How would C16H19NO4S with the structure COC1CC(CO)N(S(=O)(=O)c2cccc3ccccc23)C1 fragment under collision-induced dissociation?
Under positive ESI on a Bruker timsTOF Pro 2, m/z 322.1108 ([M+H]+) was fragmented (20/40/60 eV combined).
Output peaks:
82.0664  13 [C5H8N+]; 100.0768  6 [C5H10NO+]; 114.0923  11 [C6H12NO+]; 127.0552  100 [C10H7+]; 155.0610  5; 175.0221  5 [C10H7OS+]; 191.0172  14 [C10H7O2S+]; 272.0745  4 [C15H14NO2S+]; 290.0851  19 [C15H16NO3S+]; 304.1012  6 [C16H18NO3S+]; 322.1112  19 [C16H20NO4S+]
CCS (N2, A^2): 165.0
